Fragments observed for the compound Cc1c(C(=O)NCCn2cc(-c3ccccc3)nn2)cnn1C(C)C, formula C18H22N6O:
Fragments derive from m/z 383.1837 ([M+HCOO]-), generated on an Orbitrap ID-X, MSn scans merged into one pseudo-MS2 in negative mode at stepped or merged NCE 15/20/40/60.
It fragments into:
41.0142:5 44.9975:88 89.0393:11 116.0501:25 117.0453:29[C7H5N2-] 144.0561:100[C8H6N3-] 173.0462:9 174.0540:10 217.1086:9[C11H13N4O-] 337.1773:58[C18H21N6O-]
